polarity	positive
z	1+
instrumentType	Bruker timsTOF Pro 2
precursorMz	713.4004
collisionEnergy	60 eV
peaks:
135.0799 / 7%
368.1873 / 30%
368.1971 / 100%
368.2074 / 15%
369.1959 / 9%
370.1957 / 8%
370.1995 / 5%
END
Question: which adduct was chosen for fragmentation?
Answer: [2M+Na]+
Question: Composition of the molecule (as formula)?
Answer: C19H27N3O3
Question: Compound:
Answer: 1-[4-(2-hydroxybutyl)piperazin-1-yl]-2-(5-methoxy-1H-indol-1-yl)ethan-1-one
Question: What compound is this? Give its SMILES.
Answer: CCC(O)CN1CCN(C(=O)Cn2ccc3cc(OC)ccc32)CC1
